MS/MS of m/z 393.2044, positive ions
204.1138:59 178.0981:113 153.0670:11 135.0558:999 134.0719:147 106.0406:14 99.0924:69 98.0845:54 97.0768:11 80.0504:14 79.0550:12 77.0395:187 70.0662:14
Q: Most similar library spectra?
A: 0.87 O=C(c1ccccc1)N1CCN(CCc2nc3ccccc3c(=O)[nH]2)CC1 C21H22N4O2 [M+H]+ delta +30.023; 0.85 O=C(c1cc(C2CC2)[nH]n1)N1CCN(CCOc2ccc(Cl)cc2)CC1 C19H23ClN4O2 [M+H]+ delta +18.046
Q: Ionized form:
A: [M+H]+
Q: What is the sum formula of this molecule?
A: C21H24N6O2
Q: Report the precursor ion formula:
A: C21H25N6O2+
Q: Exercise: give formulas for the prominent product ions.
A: 204.1138 C11H14N3O+; 178.0981 C9H12N3O+; 135.0558 C7H7N2O+; 134.0719 C7H8N3+; 99.0924 C5H11N2+; 98.0845 C5H10N2+; 77.0395 C6H5+
Q: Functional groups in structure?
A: amide; tertiary amine; benzene ring; piperazine; pyrazole
Q: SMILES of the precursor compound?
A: C1CN(Cc2nc(-c3ccccc3C)no2)CCN1C(=O)c1cc(C2CC2)[nH]n1
Q: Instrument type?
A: Bruker timsTOF Pro 2
Q: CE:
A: 60 eV
Q: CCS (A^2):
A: 194.8
